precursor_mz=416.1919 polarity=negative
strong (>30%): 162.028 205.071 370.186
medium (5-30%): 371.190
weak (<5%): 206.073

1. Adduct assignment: [M+HCOO]-
2. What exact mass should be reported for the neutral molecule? 371.1933
3. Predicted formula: C17H24F3N5O
4. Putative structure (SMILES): NC1C2CCCC1CC(C(=O)NCCNc1nccc(C(F)(F)F)n1)C2
5. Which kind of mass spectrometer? Bruker timsTOF Pro 2
6. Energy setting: 40 eV
7. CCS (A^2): 201.1
